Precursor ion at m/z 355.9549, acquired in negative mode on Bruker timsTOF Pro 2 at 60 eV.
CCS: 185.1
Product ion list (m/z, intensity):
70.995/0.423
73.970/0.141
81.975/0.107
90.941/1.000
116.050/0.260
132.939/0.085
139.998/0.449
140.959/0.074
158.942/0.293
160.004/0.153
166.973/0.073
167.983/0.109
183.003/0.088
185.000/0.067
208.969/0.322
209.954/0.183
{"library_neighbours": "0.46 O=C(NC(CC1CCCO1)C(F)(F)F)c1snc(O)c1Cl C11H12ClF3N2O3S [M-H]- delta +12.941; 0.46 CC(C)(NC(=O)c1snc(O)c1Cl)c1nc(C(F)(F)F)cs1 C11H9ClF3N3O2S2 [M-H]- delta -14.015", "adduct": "[M-H]-", "formula": "C10H7ClF3N3O2S2", "rdbe": "7", "groups": "amide; thiazole; trifluoromethyl; aryl chloride", "smiles": "Cc1csc(C(NC(=O)c2snc(O)c2Cl)C(F)(F)F)n1", "name": "4-chloro-3-hydroxy-N-[2,2,2-trifluoro-1-(4-methyl-1,3-thiazol-2-yl)ethyl]-1,2-thiazole-5-carboxamide"}
